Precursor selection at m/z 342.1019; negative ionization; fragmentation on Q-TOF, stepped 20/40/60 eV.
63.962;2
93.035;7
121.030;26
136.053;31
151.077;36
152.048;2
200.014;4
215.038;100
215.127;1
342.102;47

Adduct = [M-H]-
Formula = C15H21NO6S
Precursor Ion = C15H20NO6S-
Fragments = 215.038 C9H11O4S-; 151.077 C9H11O2-; 136.053 C8H8O2-; 93.035 C6H5O-
Smiles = COc1cc(C)c(S(=O)(=O)N2CCCCC2C(=O)O)cc1OC
